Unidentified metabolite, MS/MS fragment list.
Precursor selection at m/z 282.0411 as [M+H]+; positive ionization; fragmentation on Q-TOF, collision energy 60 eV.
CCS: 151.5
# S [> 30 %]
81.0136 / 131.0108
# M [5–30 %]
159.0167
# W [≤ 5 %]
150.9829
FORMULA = C10H10F3NO3S
SMILES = C(O)C1CN(S(=O)(=O)c2cc(F)c(F)c(F)c2)C1
